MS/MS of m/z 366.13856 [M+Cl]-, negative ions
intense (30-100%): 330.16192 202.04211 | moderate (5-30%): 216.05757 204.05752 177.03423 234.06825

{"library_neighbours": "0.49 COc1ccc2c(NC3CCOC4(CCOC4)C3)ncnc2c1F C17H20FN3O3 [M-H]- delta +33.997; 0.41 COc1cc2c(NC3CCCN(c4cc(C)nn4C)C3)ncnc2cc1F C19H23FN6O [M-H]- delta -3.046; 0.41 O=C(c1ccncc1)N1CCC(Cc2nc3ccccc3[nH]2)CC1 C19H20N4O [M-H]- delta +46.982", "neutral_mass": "331.1696", "formula": "C18H22FN3O2", "precursor_ion": "C18H22ClFN3O2-", "neutral_losses": "ClH (hydrogen chloride) to 330.16192", "smiles": "COc1ccc2c(NC3CCOC4(CCCC4)C3)ncnc2c1F", "instrument": "Orbitrap ID-X, MSn scans merged into one pseudo-MS2", "collision_energy": "NCE 15/20/40/60 merged"}
